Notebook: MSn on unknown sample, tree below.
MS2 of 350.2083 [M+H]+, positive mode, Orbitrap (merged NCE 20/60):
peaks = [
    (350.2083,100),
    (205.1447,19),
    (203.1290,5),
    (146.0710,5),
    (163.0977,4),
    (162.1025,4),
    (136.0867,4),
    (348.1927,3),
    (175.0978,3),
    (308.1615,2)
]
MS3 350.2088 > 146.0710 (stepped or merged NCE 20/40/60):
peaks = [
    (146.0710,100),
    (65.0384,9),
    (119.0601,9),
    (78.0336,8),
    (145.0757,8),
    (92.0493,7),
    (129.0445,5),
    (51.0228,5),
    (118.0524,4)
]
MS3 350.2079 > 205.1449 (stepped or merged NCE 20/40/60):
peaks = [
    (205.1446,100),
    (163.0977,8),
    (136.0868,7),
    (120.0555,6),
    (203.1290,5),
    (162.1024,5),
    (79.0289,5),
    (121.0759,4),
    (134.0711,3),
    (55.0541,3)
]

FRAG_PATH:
C19H24N7+ -(C11H16N4)-> C8H8N3+
C19H24N7+ -(C8H7N3)-> C11H17N4+
FORMULA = C19H23N7
SMILES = Cc1cc(N2CCN(c3cnccc3C#N)CC2)nc(N2CCCC2)n1
